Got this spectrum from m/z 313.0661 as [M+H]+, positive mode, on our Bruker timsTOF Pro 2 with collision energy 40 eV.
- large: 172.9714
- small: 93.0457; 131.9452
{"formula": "C12H17BrN4O", "fragments": "172.9714 C5H6BrN2+", "smiles": "Cn1ncc(Br)c1CN1CCCC2C(=O)NCC21"}
